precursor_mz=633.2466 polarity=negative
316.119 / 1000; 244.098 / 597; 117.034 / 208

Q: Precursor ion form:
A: [2M-H]-
Q: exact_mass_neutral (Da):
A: 317.1263
Q: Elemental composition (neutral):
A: C17H19NO5
Q: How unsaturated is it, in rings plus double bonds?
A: 9
Q: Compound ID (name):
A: 3-[1-(1-benzofuran-3-yl)-N-(oxan-4-yl)formamido]propanoic acid
Q: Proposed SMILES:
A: O=C(O)CCN(C(=O)c1coc2ccccc12)C1CCOCC1
Q: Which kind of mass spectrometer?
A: Bruker timsTOF Pro 2
Q: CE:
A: stepped 20/40/60 eV
Q: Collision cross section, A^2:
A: 253.0
